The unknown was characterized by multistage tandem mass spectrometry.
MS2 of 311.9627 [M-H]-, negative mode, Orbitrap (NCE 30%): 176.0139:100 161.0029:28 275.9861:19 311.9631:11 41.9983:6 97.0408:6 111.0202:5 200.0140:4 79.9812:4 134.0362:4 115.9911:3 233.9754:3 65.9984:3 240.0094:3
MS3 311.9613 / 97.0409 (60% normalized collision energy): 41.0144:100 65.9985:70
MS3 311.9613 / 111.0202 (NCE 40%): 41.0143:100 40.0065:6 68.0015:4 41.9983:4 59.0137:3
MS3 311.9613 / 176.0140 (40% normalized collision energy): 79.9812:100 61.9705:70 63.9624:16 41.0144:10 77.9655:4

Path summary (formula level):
C8H8Cl2N3O4S-, minus C4H3Cl2NO3S gives C4H5N2O-
C8H8Cl2N3O4S-, minus C4H2Cl2O gives C4H6N3O3S-
Question: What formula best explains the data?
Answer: C8H9Cl2N3O4S
Question: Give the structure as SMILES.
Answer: C(=O)(NS(=O)(=O)c1c(N)noc1C)C1CC1(Cl)Cl
